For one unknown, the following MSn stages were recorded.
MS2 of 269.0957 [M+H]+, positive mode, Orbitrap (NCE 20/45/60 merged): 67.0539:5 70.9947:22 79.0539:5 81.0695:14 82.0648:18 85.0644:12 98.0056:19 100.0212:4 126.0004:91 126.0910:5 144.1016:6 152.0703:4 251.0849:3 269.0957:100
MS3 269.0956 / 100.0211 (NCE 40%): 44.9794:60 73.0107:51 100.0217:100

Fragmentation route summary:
C12H17N2O3S+, minus C8H11NO3 gives C4H6NS+
1. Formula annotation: C12H16N2O3S
2. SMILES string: C1CC(CC(=O)O)CCN1C(=O)c1scnc1C
